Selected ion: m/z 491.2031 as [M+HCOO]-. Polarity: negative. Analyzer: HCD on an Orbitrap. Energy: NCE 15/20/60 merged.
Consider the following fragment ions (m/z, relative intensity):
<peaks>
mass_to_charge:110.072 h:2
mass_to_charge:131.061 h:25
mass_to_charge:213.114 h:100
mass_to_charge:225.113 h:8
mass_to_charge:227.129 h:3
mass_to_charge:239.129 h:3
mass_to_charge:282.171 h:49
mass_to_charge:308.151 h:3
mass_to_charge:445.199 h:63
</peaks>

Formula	C24H26N6O3
Smiles	Cc1ccc(Nc2nc(C)cc(N3CCN(C(=O)Nc4ccc5c(c4)OCO5)CC3)n2)cc1
Name	N-(2H-1,3-BENZODIOXOL-5-YL)-4-{6-METHYL-2-[(4-METHYLPHENYL)AMINO]PYRIMIDIN-4-YL}PIPERAZINE-1-CARBOXAMIDE
